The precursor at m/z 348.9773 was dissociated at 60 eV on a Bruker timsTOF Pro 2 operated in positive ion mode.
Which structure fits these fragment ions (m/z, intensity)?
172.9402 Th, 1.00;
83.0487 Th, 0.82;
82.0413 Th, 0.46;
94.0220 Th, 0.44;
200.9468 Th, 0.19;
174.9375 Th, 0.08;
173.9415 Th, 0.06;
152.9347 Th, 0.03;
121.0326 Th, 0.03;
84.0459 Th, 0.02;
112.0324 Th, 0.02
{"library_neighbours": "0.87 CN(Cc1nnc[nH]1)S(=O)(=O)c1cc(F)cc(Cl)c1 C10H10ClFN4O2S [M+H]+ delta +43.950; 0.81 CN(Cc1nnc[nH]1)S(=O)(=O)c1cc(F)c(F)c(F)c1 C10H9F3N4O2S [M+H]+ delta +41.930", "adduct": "[M+H]+", "formula": "C10H10BrFN4O2S", "precursor_ion": "C10H11BrFN4O2S+", "fragments": "172.9402 C6H3BrF+; 94.0220 C6H3F+", "rdbe": "7", "smiles": "CN(Cc1nnc[nH]1)S(=O)(=O)c1cc(F)ccc1Br"}
